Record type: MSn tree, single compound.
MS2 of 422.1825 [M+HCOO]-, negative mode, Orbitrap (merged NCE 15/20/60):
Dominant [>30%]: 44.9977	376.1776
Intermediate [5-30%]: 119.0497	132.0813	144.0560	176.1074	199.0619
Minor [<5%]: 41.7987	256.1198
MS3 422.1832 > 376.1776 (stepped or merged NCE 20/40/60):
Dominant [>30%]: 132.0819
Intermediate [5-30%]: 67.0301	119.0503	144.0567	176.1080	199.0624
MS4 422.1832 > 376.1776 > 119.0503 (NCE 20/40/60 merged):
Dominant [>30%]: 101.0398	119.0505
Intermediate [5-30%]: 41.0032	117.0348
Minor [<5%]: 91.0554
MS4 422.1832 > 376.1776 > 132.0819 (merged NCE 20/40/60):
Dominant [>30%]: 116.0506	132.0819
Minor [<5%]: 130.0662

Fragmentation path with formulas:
C22H24N5O4- -(CH2O2)-> C21H22N5O2- -(C13H15N5O)-> C8H7O-
C22H24N5O4- -(CH2O2)-> C21H22N5O2- -(C12H12N4O2)-> C9H10N-
{"formula": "C21H23N5O2", "smiles": "CC1CN(C(=O)NCc2ccc(-n3ccnc3)nc2)CC(c2ccccc2)O1"}
